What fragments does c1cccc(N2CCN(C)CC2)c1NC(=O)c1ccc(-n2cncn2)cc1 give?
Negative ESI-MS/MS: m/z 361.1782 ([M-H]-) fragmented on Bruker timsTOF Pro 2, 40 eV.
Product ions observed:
- big peaks (above 30% of base peak): 144.0567
- mid-size peaks (5-30%): 68.0250; 117.0466; 361.1767
- small peaks (below 5%): 116.0503
Ion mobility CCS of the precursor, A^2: 193.1
